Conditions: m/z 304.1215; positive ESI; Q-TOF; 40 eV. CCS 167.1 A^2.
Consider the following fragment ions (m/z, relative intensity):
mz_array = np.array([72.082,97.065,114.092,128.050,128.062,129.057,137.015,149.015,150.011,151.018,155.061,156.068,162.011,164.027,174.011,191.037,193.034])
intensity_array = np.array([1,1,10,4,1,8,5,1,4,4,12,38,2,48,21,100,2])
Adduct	[M+H]+
Formula	C16H18ClN3O
Smiles	OC12CC1CCN(Cc1c[nH]nc1-c1cccc(Cl)c1)C2
Name	rac-(1R,6R)-3-{[3-(3-chlorophenyl)-1H-pyrazol-4-yl]methyl}-3-azabicyclo[4.1.0]heptan-1-ol
